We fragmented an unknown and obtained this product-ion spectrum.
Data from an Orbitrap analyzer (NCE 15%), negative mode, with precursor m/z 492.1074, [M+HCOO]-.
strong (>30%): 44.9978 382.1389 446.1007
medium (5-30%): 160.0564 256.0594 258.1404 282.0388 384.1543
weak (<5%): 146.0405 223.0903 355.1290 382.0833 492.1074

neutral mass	447.1087
precursor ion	C22H23FN3O5S2-
neutral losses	CH2O2 (formic acid from the adduct) to 446.1007
formula	C21H22FN3O3S2
rdbe	12
groups	amide; sulfonamide; benzene ring; thiophene; aryl fluoride
smiles	CC1=C(c2ccc(F)cc2)S(=O)(=O)N=C1N1CCCN(C(=O)Cc2ccsc2)CC1
name	1-{4-[5-(4-FLUOROPHENYL)-4-METHYL-1,1-DIOXIDO-3-ISOTHIAZOLYL]-1,4-DIAZEPAN-1-YL}-2-(3-THIENYL)ETHANONE
